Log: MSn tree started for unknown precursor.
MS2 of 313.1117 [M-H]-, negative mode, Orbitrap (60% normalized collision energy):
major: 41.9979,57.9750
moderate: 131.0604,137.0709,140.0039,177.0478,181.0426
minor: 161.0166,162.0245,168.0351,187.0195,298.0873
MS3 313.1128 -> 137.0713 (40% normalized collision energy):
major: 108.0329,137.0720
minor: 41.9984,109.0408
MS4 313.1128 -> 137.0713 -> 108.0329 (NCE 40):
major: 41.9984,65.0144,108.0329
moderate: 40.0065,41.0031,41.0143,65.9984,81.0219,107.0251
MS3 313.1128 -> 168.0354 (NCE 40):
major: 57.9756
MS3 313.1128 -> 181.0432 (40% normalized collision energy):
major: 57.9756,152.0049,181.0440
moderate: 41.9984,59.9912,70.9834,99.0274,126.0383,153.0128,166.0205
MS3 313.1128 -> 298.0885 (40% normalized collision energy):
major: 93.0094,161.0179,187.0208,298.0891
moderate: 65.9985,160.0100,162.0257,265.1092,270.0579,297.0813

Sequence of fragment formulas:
C16H17N4OS- -(C9H8N2S)-> C7H9N2O- -(C2H5)-> C5H4N2O-
C16H17N4OS- -(C9H9N2)-> C7H8N2OS-
C16H17N4OS- -(C8H8N2)-> C8H9N2OS-
C16H17N4OS- -(CH3)-> C15H14N4OS-
Give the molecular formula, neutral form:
C16H18N4OS
Chemotaxonomic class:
Benzimidazoles
Q: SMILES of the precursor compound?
CCCc1cc(=O)nc(SCc2nc3ccccc3n2C)[nH]1
